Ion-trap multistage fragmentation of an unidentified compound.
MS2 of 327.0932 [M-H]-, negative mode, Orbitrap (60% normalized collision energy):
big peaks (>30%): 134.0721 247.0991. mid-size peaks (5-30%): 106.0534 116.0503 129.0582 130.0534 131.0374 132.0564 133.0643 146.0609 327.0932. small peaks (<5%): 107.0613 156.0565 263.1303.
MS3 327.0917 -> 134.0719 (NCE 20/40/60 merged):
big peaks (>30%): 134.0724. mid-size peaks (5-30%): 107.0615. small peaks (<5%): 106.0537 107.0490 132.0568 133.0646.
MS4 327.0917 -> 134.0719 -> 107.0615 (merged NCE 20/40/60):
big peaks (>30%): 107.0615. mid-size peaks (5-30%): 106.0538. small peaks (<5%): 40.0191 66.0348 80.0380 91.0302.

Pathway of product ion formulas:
C16H15N4O2S- -(C9H7NO2S)-> C7H8N3- -(CHN)-> C6H7N2-
FORMULA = C16H16N4O2S
SMILES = Cn1ccc2cccc(S(=O)(=O)Nc3cnc(C4CC4)nc3)c21
NAME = N-(2-cyclopropylpyrimidin-5-yl)-1-methyl-1H-indole-7-sulfonamide
